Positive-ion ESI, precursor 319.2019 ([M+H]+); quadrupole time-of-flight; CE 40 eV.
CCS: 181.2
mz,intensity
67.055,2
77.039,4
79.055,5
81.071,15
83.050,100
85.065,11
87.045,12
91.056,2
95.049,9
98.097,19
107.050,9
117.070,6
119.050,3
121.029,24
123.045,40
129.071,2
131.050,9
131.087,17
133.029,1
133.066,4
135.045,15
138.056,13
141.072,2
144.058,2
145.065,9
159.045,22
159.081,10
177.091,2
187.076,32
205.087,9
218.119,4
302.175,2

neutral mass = 318.1943
formula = C18H26N2O3
smiles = O1CCCC1COc1ccccc1C(=O)NC1CCC(N)CC1
